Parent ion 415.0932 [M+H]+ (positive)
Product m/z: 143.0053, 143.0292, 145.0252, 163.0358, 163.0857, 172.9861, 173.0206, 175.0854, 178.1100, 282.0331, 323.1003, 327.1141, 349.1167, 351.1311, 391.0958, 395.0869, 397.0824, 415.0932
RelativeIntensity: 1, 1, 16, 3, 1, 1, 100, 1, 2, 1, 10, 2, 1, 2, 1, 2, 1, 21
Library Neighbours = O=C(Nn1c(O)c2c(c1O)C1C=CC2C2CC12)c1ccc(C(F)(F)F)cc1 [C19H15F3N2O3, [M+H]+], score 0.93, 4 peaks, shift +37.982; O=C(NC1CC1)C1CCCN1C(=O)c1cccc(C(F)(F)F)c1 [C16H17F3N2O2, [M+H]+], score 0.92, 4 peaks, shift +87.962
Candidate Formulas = C18H17F3N2O4S (-0.5 ppm), C13H18ClF3N6O2S (+1.6 ppm), C17H15F4N4O2P (-2.3 ppm), C12H20Cl2F4N4O3 (+2.6 ppm), C17H20F5O2PS (+4.2 ppm); 142 CHNOPSFCl formulas within 5 ppm
Formula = C18H17F3N2O4S
Groups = amide; methoxy; aniline nitrogen; sulfonamide; benzene ring; trifluoromethyl
Smiles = FC(F)(F)c1cccc(C(=O)Nc2cc(N3CCCS3(=O)=O)ccc2OC)c1
Instrument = Orbitrap ID-X
Collision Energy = stepped or merged NCE 20/30/60
